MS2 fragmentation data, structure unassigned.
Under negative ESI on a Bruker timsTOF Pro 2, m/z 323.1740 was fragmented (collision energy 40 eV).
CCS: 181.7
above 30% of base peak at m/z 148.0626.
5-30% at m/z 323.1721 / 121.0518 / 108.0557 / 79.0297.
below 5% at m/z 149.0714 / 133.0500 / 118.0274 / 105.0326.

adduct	[M-H]-
neutral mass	324.1811
precursor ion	C16H19N8-
formula	C16H20N8
groups	aniline nitrogen; piperidine; pyrazole; pyrimidine
smiles	Cc1ccc(N2CCCC(Nc3ncnc4c3cnn4C)C2)nn1
name	N-{1-methyl-1H-pyrazolo[3,4-d]pyrimidin-4-yl}-1-(6-methylpyridazin-3-yl)piperidin-3-amine
